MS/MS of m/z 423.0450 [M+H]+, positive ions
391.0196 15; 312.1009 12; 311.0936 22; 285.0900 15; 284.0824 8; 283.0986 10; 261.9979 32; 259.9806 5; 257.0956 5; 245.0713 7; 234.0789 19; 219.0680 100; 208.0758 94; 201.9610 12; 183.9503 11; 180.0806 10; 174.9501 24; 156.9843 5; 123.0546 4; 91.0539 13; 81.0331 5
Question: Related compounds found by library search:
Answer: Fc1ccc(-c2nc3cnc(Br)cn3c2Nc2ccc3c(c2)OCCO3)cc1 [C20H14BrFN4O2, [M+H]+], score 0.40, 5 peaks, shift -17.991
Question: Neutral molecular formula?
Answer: C20H15BrN4O2
Question: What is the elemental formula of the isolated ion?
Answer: C20H16BrN4O2+
Question: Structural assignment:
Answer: COC(=O)c1ccccc1Nc1c(-c2ccccc2)nc2cnc(Br)cn12
Question: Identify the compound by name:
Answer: METHYL 2-({6-BROMO-2-PHENYLIMIDAZO[1,2-A]PYRAZIN-3-YL}AMINO)BENZOATE
Question: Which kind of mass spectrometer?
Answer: Orbitrap ID-X
Question: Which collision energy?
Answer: NCE 60%
